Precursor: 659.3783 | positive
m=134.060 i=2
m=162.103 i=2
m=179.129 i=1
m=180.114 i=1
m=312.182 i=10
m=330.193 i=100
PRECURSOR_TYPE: [2M+H]+
What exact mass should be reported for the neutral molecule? 329.1852
What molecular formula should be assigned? C17H23N5O2
Precursor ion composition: C34H47N10O4+
SMILES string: Cc1ccc(C(=O)NCC2CC(c3nncn3C)CC2O)c(C)n1
Instrument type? Bruker timsTOF Pro 2
Which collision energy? 40 eV
Collision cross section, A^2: 247.4
